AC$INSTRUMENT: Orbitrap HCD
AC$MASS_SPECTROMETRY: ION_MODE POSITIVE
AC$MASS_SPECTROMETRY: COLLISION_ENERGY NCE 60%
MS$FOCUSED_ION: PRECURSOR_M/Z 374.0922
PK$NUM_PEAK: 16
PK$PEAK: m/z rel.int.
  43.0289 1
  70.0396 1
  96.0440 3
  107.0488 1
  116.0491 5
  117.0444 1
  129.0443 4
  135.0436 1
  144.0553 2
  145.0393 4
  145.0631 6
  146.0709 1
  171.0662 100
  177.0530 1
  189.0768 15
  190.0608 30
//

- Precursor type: [M+H]+
- Mass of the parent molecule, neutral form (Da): 373.0845
- Looking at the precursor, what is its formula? C16H16N5O4S+
- What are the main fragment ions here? 189.0768 C9H9N4O+, 171.0662 C9H7N4+, 145.0631 C8H7N3+, 96.0440 C5H6NO+
- Write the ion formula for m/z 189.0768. C9H9N4O+
- Identify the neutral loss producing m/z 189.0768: C7H7NO3S
- Neutral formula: C16H15N5O4S
- Equivalents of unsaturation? 12
- Annotated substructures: amide, sulfonamide, benzene ring, pyridine
- Suggested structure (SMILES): CCOc1ncccc1S(=O)(=O)NC(=O)c1ccc(-n2cnnc2)cc1
